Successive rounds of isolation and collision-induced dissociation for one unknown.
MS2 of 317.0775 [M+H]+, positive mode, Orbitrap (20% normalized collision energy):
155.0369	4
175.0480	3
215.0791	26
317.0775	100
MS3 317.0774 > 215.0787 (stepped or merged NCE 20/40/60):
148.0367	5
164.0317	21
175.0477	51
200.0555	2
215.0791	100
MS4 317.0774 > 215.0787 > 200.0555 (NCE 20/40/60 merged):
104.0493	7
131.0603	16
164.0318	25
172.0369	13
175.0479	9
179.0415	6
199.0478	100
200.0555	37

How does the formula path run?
C13H13ClF3N4+ -(C3H3ClN2)-> C10H10F3N2+ -(CH3)-> C9H7F3N2+
Q: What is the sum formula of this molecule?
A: C13H12ClF3N4
Q: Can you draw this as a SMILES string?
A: n1cc(Cl)cn1CC1CN(c2ccc(C(F)(F)F)cn2)C1
